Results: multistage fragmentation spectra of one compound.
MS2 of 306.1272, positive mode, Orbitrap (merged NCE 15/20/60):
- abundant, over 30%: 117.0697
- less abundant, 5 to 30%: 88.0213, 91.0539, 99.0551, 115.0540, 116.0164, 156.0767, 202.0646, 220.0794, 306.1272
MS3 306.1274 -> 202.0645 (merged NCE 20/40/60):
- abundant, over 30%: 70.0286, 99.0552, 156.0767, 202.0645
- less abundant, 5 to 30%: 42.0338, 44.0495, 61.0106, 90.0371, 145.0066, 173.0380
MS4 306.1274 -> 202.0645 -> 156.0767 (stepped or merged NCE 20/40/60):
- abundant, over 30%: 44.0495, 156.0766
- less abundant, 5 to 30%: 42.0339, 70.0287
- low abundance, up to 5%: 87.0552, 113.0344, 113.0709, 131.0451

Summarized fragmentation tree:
C15H20N3O2S+ -(C8H8)-> C7H12N3O2S+ -(CH2S)-> C6H10N3O2+
- In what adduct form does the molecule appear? [M+H]+
- What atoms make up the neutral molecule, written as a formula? C15H19N3O2S
- Structure, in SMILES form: O=C1NCCN1C(=O)N1CCSC(c2ccccc2)CC1
